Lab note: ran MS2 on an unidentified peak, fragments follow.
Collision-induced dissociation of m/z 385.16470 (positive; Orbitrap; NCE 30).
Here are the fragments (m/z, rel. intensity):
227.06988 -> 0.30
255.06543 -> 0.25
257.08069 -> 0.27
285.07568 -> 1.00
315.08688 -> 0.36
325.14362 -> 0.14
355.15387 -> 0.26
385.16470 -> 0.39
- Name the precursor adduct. [M+H]+
- Formula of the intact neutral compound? C22H24O6
- Candidate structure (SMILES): COc1c2c(cc3c1-c1c(cc4c(c1OC)OCO4)CC(C)C(C)C3)OCO2
- What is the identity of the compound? Schizandrin C
- Which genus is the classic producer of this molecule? Schisandra
